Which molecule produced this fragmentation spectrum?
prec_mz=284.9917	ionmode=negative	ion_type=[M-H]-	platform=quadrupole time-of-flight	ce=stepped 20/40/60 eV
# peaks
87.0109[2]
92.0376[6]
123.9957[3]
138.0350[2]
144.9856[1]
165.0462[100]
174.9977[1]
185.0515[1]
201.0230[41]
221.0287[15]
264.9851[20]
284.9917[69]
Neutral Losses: FH (hydrogen fluoride) to 264.9851
Formula: C11H8ClFN2O2S
Smiles: O=S(=O)(Nc1ccncc1)c1c(F)cccc1Cl
Name: 2-chloro-6-fluoro-N-(pyridin-4-yl)benzene-1-sulfonamide
